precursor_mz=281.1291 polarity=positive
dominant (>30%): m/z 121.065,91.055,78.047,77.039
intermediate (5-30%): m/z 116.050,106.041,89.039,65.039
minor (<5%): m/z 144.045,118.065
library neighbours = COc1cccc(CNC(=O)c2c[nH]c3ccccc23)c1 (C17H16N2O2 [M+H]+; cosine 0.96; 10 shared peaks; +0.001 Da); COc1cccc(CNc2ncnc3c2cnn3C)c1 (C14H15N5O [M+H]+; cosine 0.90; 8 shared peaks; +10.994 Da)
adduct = [M+H]+
candidate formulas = C12H19F3N2S (-1.0 ppm), C8H18FN6O2P (+1.9 ppm), C17H16N2O2 (+2.3 ppm), C7H14F2N8O2 (+3.7 ppm); 23 CHNOPSFCl formulas within 10 ppm
formula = C17H16N2O2
fragments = 121.065 C8H9O+; 116.050 C8H6N+; 106.041 C7H6O+; 91.055 C7H7+; 89.039 C7H5+; 78.047 C6H6+; 77.039 C6H5+; 65.039 C5H5+
smiles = COc1cccc(CNC(=O)c2ccc3cc[nH]c3c2)c1
name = N-[(3-methoxyphenyl)methyl]-1H-indole-6-carboxamide
instrument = Bruker timsTOF Pro 2
collision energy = 60 eV
ccs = 169.2
